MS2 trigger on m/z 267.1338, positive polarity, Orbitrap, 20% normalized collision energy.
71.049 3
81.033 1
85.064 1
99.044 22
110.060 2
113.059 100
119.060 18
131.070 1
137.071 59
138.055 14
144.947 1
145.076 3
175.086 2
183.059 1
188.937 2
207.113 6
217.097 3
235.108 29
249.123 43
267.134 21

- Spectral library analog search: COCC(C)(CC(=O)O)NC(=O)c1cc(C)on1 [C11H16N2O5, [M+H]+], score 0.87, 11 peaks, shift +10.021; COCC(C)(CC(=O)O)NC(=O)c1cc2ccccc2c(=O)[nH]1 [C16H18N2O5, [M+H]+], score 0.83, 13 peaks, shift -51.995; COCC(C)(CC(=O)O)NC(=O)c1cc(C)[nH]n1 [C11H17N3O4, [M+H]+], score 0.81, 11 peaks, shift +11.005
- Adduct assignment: [M+H]+
- Mass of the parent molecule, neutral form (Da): 266.1267
- Suggest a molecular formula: C13H18N2O4
- List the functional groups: carboxylic acid, amide, methoxy, pyridine
- Structure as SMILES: COCC(C)(CC(=O)O)NC(=O)c1cccc(C)n1
